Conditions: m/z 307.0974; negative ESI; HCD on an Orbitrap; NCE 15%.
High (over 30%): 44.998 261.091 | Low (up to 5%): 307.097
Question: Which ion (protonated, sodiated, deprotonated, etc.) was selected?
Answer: [M+HCOO]-
Question: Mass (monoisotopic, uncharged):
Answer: 262.0987
Question: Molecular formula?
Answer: C10H18N2O4S
Question: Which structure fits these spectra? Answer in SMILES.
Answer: C(=O)(NC1CCCS(=O)(=O)C1)N1CCOCC1
